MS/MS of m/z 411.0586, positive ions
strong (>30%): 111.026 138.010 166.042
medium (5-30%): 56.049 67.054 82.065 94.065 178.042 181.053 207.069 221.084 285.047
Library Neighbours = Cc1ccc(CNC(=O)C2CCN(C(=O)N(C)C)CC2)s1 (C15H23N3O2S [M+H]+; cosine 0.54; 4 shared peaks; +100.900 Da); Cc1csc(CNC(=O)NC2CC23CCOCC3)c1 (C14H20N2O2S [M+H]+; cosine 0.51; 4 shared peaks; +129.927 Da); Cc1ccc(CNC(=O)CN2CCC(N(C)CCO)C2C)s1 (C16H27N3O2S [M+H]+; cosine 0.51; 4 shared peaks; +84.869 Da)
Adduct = [M+H]+
Candidate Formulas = C11H16F2O14 (+1.2 ppm), C18H19ClN2O3S2 (-3.0 ppm), C20H12F5O2P (+4.4 ppm); 144 CHNOPSFCl formulas within 5 ppm
Formula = C18H19ClN2O3S2
Smiles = O=C1CN(CCc2cccs2)C2CS(=O)(=O)CC2N1c1ccc(Cl)cc1
Instrument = Orbitrap ID-X
Collision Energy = 60% (normalized)
